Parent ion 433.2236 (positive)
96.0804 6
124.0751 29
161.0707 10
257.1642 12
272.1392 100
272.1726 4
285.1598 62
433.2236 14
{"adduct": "[M+H]+", "formula": "C25H28N4O3", "fragments": "272.1392 C15H18N3O2+; 257.1642 C16H21N2O+; 161.0707 C9H9N2O+; 124.0751 C7H10NO+; 96.0804 C6H10N+", "smiles": "COc1ccc(-c2noc(C3CCN(CC(=O)Nc4ccc5c(c4)CCC5)CC3)n2)cc1", "instrument": "Orbitrap ID-X", "collision_energy": "30% (normalized)"}
